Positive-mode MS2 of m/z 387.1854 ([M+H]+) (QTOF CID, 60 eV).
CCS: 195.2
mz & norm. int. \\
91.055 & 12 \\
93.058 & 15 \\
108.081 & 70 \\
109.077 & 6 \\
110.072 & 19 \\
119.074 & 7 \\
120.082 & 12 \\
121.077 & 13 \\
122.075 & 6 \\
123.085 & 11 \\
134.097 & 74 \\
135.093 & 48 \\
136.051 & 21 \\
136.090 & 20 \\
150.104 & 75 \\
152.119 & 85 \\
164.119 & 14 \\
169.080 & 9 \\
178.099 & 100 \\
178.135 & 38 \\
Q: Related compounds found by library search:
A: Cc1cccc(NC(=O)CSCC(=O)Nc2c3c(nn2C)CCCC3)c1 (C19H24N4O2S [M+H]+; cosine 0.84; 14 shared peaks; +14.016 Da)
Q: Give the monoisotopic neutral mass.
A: 386.1776
Q: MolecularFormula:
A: C20H26N4O2S
Q: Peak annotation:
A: 178.135 C10H16N3+, 178.099 C9H12N3O+, 152.119 C8H14N3+, 150.104 C8H12N3+, 136.051 C6H6N3O+, 110.072 C5H8N3+, 108.081 C7H10N+, 93.058 C6H7N+
Q: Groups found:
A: amide; thioether; benzene ring; pyrazole
Q: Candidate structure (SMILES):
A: Cc1ccc(NC(=O)CSC(C)C(=O)Nc2c3c(nn2C)CCCC3)cc1
